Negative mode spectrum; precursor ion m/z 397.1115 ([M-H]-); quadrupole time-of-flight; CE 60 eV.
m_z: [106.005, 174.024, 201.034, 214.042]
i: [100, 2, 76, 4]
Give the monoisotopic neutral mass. 398.1213. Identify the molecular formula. C20H19FN4O2S. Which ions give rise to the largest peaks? 214.042 C11H5FN3O-, 106.005 C4N3O-. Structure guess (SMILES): N#Cc1nc(-c2ccc(F)cc2)oc1NCC(c1cccs1)N1CCOCC1.
